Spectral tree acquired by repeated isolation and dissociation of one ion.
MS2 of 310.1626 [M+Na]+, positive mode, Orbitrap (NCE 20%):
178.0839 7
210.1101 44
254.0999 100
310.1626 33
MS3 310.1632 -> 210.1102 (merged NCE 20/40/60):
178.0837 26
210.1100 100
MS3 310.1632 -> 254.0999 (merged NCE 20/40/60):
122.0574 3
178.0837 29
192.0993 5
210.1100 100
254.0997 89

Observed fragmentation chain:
C14H25NNaO5+ -(C5H8O2)-> C9H17NNaO3+
C14H25NNaO5+ -(C4H8)-> C10H17NNaO5+
Q: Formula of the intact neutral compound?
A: C14H25NO5
Q: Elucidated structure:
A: COC(=O)C(C)C(O)C1CCCN1C(=O)OC(C)(C)C
Q: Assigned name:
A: N-Boc-dolaproine-methyl
